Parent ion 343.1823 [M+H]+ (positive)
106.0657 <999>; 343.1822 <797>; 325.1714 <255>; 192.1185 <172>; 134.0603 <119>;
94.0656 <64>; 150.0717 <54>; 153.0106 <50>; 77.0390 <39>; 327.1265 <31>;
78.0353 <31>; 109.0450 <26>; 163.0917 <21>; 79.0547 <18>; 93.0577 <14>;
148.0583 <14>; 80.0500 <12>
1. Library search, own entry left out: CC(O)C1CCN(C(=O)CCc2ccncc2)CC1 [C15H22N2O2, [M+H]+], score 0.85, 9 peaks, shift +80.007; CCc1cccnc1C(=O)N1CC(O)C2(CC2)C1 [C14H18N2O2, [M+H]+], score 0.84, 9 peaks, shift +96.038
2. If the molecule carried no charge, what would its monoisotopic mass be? 342.1744
3. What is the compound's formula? C20H23FN2O2
4. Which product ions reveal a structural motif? 109.0450 = fluorobenzyl, 77.0390 = phenyl
5. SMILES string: O=C(CCc1ccncc1)N1CCC(O)(Cc2ccccc2F)CC1
6. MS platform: Bruker timsTOF Pro 2
7. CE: 20/40/60 eV combined
8. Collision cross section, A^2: 188.9
